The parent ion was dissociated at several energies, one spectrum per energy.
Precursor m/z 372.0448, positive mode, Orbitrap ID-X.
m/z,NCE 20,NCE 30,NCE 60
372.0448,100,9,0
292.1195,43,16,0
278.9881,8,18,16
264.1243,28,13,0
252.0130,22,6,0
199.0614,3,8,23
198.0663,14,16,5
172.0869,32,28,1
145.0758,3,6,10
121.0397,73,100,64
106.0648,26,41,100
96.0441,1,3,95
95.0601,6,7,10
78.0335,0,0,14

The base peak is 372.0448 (C16H15BrN5O+) when the collision energy is low and 106.0648 (C7H8N+) when it is high.
1. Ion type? [M+H]+
2. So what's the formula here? C16H14BrN5O
3. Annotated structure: O=c1c(Br)c(NCCc2ccccn2)cnn1-c1ccccn1
